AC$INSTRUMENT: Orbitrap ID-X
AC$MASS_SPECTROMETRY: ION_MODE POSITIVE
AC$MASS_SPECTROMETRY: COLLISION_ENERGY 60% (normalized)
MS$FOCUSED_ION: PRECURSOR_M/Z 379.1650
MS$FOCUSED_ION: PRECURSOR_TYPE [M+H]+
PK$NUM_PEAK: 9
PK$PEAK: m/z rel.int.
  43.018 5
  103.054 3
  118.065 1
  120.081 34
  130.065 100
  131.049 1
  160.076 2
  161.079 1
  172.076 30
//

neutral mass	378.1580
precursor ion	C22H23N2O4+
diagnostic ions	130.065 = indolylmethyl (quinolinium); 120.081 = phenylalanine immonium
formula	C22H22N2O4
rdbe	13
smiles	CC(=O)c1cn(CCC(=O)NC(Cc2ccccc2)C(=O)O)c2ccccc12
name	EiM08-13451
